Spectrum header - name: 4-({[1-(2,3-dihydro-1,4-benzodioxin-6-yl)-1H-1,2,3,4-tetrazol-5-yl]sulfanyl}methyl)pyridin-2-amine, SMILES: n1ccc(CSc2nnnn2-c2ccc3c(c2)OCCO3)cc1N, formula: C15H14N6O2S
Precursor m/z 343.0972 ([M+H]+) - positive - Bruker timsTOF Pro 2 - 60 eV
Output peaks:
intense [30-100%] at m/z 94.053 [C5H6N2+],95.061 [C5H7N2+],139.033 [C6H7N2S+].
moderate [5-30%] at m/z 78.034 [C5H4N+],93.046 [C5H5N2+],108.069 [C6H8N2+],122.006 [C6H4NS+].
faint [0-5%] at m/z 67.042,77.027 [C5H3N+],94.996.
